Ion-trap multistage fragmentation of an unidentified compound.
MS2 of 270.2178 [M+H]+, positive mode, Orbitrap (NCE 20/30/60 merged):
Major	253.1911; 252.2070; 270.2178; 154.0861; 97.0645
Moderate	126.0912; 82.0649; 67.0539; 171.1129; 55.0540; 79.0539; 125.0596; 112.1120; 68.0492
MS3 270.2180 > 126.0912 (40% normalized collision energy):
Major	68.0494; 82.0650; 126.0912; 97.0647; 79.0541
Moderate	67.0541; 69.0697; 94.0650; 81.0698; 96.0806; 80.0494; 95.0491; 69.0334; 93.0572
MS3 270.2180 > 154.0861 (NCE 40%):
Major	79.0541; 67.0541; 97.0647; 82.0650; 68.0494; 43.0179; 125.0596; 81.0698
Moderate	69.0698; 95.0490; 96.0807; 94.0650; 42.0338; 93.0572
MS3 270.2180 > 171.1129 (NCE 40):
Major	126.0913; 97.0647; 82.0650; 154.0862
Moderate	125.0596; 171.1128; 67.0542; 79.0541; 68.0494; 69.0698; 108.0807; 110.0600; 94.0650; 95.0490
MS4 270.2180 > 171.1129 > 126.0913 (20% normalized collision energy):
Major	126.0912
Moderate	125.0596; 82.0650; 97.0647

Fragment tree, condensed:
C14H28N3O2+ -(C7H16N2O)-> C7H12NO+
C14H28N3O2+ -(C6H16N2)-> C8H12NO2+
C14H28N3O2+ -(C6H13N)-> C8H15N2O2+ -(CH3NO)-> C7H12NO+
- Formula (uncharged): C14H27N3O2
- Report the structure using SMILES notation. CCC(N)(CC)CNC(=O)C12CNCC1CCOC2
